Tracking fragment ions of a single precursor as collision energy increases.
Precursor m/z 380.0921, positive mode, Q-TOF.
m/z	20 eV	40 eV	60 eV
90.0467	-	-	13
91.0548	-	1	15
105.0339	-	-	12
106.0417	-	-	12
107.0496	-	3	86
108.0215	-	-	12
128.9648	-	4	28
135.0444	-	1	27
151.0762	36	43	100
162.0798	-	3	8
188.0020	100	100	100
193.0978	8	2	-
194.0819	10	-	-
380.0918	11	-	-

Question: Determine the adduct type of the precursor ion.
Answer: [M+H]+
Question: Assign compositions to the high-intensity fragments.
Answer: 151.0762 C9H11O2+; 135.0444 C8H7O2+; 128.9648 C4HO3S+; 107.0496 C7H7O+; 105.0339 C7H5O+; 91.0548 C7H7+; 90.0467 C7H6+
Question: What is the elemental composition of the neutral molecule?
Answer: C16H17N3O6S
Question: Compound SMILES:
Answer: COc1ccc(Cc2noc(-c3cc(S(N)(=O)=O)oc3C)n2)cc1OC
